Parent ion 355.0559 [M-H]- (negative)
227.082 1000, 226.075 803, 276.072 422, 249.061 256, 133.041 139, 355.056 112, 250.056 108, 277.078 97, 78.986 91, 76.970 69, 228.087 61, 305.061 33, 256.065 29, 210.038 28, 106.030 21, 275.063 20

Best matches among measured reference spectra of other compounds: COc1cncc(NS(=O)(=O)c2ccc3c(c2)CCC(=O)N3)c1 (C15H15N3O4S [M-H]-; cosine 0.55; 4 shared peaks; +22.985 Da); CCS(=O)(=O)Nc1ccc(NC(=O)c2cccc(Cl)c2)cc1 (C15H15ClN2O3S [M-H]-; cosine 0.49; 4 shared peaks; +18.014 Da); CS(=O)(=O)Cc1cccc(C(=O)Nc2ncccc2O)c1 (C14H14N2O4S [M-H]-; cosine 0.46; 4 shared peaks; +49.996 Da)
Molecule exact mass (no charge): 356.0642
Formula: C15H14F2N2O4S
Annotate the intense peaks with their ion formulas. 276.072 C14H10F2N2O2-; 227.082 C13H11N2O2-; 226.075 C13H10N2O2-; 133.041 C7H5N2O-; 78.986 CH3O2S-
Assign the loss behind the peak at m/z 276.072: CH3O2S
Molecular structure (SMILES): CS(=O)(=O)Nc1ccc(NC(=O)c2cccc(OC(F)F)c2)cc1
MS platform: Bruker timsTOF Pro 2
Collision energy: 40 eV
Collision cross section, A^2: 190.8
